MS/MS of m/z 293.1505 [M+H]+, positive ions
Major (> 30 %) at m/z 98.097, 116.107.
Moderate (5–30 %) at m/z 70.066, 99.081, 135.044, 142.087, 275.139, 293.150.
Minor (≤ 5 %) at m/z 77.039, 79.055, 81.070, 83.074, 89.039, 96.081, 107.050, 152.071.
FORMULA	C15H20N2O4
NEUTRAL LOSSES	H2O (water) to 275.139
DIAGNOSTIC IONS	77.039 = phenyl
SMILES	CC1C(O)CCCN1C(=O)NCc1cccc(C(=O)O)c1
INSTRUMENT	Bruker timsTOF Pro 2
COLLISION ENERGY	20/40/60 eV combined
CCS	163.2
